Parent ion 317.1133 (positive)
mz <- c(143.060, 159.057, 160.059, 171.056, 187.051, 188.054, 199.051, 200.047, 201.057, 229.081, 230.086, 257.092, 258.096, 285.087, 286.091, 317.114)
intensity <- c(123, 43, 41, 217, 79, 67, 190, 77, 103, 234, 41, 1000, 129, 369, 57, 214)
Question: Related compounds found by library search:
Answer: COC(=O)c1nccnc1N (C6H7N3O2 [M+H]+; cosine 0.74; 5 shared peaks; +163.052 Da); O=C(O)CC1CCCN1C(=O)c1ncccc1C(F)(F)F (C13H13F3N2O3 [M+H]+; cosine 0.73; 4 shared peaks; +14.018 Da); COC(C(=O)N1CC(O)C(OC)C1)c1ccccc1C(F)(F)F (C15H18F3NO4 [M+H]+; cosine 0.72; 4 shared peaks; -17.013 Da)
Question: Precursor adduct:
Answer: [M+H]+
Question: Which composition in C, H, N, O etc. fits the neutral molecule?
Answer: C16H16N2O5
Question: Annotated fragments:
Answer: 285.087 C15H13N2O4+, 257.092 C14H13N2O3+, 199.051 C11H7N2O2+, 171.056 C10H7N2O+, 143.060 C9H7N2+
Question: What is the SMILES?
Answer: COC(=O)Cn1nc(-c2ccc3c(c2)OCCCO3)ccc1=O
Question: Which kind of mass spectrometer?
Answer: Bruker timsTOF Pro 2
Question: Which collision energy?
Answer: stepped 20/40/60 eV
Question: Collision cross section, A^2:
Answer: 172.2
